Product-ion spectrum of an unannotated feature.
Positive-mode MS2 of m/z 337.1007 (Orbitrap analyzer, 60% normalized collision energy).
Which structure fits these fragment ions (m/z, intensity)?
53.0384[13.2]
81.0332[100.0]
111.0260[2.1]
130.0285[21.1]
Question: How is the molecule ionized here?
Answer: [M+H]+
Question: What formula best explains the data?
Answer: C19H16N2O2S
Question: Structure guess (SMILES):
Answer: N#Cc1cccc(C(=O)N(CCc2cccs2)Cc2ccco2)c1
